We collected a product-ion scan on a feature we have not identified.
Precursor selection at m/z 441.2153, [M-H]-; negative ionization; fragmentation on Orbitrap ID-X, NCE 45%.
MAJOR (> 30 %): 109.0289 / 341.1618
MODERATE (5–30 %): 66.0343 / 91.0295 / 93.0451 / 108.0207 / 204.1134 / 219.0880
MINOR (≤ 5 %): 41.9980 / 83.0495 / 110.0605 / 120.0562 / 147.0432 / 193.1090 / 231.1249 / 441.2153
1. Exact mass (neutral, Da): 442.2216
2. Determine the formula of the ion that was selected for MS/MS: C23H29N4O5-
3. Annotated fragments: 341.1618 C18H21N4O3-; 219.0880 C10H11N4O2-; 204.1134 C11H14N3O-; 110.0605 C6H8NO-; 109.0289 C6H5O2-; 93.0451 C5H5N2-; 91.0295 C5H3N2-; 66.0343 C4H4N-
4. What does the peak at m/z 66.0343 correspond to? C4H4N-
5. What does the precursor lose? C5H8O2 (C5H8O2 (Boc group as isobutene + CO2)) to 341.1618
6. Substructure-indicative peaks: 41.9980 = cyanate
7. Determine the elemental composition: C23H30N4O5
8. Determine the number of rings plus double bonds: 11
9. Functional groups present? amide; carbamate; benzene ring; piperidine; pyrazole
10. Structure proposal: CC(C)(C)OC(=O)N1CCCC(C(=O)Nc2cnn(CC3COc4ccccc4O3)c2)C1
